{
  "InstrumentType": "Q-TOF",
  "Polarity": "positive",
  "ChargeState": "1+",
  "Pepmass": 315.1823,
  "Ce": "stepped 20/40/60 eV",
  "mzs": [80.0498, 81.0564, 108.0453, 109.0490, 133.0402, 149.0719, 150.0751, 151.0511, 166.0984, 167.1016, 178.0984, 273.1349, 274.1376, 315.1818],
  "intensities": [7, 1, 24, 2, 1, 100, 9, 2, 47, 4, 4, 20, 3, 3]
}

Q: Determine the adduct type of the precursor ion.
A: [M+H]+
Q: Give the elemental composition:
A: C17H22N4O2
Q: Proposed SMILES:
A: CC(C)Oc1ccc(CNC(=O)c2cc(C3CC3)n(C)n2)cn1
Q: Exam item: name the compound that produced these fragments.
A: 5-cyclopropyl-1-methyl-N-{[6-(propan-2-yloxy)pyridin-3-yl]methyl}-1H-pyrazole-3-carboxamide
